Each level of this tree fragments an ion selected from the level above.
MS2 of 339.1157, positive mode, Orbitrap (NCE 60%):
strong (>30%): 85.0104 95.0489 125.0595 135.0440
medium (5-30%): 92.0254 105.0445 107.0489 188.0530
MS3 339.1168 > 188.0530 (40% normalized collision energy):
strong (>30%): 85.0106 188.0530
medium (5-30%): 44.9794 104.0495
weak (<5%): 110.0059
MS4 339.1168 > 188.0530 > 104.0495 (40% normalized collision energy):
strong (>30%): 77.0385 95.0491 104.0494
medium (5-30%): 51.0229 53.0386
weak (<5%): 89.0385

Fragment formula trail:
C19H19N2O2S+ -(C8H9NO2)-> C11H10NS+ -(C4H4S)-> C7H6N+
- Ionized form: [M+H]+
- What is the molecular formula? C19H18N2O2S
- What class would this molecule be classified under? Benzenoids / Benzene and substituted derivatives
- SMILES: COc1cccc(C(=O)NCCc2csc(-c3ccccc3)n2)c1
- Compound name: 3-methoxy-N-[2-(2-phenyl-1,3-thiazol-4-yl)ethyl]benzamide
